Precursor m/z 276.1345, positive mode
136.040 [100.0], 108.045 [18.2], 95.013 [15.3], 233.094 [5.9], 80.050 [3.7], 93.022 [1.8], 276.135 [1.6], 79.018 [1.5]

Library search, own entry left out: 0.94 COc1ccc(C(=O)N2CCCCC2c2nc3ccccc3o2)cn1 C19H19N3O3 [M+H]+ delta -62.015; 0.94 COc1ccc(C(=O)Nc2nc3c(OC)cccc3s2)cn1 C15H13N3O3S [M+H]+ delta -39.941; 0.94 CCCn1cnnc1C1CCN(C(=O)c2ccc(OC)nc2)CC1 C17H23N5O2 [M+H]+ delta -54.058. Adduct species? [M+H-CH3OH]+. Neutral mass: 307.1532. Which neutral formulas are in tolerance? C15H21N3O4 (+0.8 ppm), C9H22N7O3P (+4.1 ppm), C14H26ClNO4 (-5.2 ppm), C11H17N9O2 (+9.5 ppm); 21 CHNOPSFCl formulas within 10 ppm. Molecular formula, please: C15H21N3O4. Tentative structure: CNC(=O)C1(COC)CCCN1C(=O)c1ccc(OC)nc1. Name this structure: 2-(methoxymethyl)-1-(6-methoxypyridine-3-carbonyl)-N-methylpyrrolidine-2-carboxamide. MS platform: Bruker timsTOF Pro 2. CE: 40 eV. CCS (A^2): 161.3.
